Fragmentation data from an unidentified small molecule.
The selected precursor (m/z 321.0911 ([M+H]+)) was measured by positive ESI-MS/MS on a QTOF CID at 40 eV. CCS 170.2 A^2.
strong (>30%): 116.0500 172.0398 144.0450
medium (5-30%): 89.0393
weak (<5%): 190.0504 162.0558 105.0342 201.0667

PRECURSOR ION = C15H17N2O4S+
FORMULA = C15H16N2O4S
GROUPS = amide; benzene ring; pyrrolidine
SMILES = CS(=O)(=O)C1CCN(C(=O)c2coc(-c3ccccc3)n2)C1
